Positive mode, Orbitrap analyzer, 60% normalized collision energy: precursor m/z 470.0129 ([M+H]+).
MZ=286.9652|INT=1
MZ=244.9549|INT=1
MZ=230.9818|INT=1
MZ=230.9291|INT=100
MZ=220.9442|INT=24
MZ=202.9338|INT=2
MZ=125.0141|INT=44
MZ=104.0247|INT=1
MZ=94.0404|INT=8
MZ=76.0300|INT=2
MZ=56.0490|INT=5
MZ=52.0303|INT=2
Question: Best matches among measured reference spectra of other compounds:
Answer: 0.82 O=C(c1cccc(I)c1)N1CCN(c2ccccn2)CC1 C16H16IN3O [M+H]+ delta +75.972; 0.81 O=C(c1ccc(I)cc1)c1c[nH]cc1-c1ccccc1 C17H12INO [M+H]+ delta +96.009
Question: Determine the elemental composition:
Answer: C18H17ClIN3O2
Question: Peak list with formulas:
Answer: 230.9291 C7H4IO+, 94.0404 C4H4N3+, 56.0490 C3H6N+
Question: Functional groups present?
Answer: amide; benzene ring; aryl chloride
Question: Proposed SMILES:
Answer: CC(CC(=O)NCc1ccc(Cl)cc1)=NNC(=O)c1cccc(I)c1
